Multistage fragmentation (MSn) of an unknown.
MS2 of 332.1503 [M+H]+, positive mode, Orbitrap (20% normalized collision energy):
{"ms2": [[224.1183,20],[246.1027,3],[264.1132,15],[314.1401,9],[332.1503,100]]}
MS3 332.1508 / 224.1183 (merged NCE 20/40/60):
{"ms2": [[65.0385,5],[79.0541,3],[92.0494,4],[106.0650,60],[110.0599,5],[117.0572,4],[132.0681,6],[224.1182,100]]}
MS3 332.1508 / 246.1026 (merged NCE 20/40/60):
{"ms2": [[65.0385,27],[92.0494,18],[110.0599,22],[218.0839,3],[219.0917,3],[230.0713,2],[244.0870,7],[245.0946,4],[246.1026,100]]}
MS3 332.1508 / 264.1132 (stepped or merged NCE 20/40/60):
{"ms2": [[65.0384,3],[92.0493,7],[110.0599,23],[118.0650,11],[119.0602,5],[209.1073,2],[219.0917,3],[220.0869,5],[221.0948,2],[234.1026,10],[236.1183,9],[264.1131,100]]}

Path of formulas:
C19H18N5O+, minus C5H4N2O gives C14H14N3+
C19H18N5O+, minus C3H6N2O gives C16H12N3+
C19H18N5O+, minus C3H4N2 gives C16H14N3O+
1. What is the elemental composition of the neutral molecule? C19H17N5O
2. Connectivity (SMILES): Cc1cccn2cc(-c3ccccc3NC(=O)Cn3cccn3)nc12
